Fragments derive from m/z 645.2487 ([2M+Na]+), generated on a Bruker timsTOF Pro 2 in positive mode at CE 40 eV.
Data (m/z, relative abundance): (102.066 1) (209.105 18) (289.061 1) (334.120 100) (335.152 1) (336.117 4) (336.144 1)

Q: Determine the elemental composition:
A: C14H21N3O3S
Q: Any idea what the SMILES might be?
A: CN(C)S(=O)(=O)NC1CCCN(C(=O)c2ccccc2)C1
